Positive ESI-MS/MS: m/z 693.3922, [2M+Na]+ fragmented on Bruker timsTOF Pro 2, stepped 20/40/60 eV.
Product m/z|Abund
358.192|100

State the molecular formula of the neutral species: C18H26FN3O2
